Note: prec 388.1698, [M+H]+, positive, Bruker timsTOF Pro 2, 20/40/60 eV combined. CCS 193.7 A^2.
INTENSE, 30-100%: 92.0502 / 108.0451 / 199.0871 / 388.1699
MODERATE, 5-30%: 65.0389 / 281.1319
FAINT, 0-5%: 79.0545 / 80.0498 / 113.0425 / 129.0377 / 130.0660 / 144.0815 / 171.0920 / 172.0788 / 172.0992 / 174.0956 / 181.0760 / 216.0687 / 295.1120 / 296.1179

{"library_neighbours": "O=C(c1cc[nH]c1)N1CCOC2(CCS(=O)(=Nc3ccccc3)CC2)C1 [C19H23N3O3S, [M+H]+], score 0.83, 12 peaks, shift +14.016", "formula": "C20H25N3O3S", "precursor_ion": "C20H26N3O3S+", "smiles": "Cc1c[nH]cc1C(=O)N1CCOC2(CCS(=O)(=Nc3ccccc3)CC2)C1"}
